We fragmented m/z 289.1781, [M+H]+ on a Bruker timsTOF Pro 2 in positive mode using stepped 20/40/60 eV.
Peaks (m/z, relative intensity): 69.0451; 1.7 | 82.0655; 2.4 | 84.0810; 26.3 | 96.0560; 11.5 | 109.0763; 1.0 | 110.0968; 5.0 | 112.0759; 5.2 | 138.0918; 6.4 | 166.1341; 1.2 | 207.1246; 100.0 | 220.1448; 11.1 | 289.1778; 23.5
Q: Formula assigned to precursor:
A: C14H21N6O+
Q: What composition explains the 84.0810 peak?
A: C5H10N+
Q: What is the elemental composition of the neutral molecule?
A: C14H20N6O
Q: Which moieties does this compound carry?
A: amide, pyrrolidine, pyrazole
Q: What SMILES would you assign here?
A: Cc1cnn(CC2CCCN2C(=O)C(C)n2cncn2)c1
